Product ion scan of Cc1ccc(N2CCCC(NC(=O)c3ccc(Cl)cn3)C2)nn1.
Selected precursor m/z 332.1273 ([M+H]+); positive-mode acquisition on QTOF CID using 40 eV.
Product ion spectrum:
S (30-100%): 122.0719	148.0875	176.1188
M (5-30%): 111.9953	134.0718	139.9904
W (0-5%): 219.1244	332.1280
